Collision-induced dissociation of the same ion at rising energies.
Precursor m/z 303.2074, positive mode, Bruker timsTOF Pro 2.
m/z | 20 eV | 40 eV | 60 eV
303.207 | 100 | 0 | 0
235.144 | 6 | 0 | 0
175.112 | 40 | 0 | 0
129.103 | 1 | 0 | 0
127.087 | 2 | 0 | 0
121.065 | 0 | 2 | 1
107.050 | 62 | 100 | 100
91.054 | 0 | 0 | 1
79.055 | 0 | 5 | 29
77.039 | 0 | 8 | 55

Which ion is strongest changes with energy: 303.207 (C18H27N2O2+) at the low end, 107.050 (C7H7O+) at the high end.
adduct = [M+H]+
formula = C18H26N2O2
smiles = CC1CN(Cc2ccccc2OC2CCCC2)CC1C(N)=O
